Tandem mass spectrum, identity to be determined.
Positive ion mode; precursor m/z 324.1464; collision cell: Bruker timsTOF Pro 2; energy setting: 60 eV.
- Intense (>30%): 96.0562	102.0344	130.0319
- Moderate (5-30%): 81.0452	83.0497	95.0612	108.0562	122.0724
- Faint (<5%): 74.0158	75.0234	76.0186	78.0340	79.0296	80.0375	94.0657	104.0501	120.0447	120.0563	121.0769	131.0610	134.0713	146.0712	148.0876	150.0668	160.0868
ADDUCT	[M+H]+
FORMULA	C17H17N5O2
SMILES	N#Cc1ccc(C(=O)NC2CCOCC2Nc2ccncn2)cc1
NAME	4-cyano-N-[(3S,4S)-3-[(pyrimidin-4-yl)amino]oxan-4-yl]benzamide
